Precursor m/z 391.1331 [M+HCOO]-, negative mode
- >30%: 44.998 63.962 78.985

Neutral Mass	346.1351
Candidate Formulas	C18H22N2O3S (-0.6 ppm), C19H15FN6 (+1.9 ppm), C12H28Cl2N4OS (-3.4 ppm); 39 CHNOPSFCl formulas within 5 ppm
Formula	C18H22N2O3S
Fragments	78.985 CH3O2S-; 63.962 O2S-
Name	2-[benzyl(methylsulfonyl)amino]-N-(4-methylbenzyl)acetamide
Smiles	Cc1ccc(CNC(=O)CN(Cc2ccccc2)S(C)(=O)=O)cc1
Instrument	Orbitrap ID-X
Collision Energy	NCE 60%
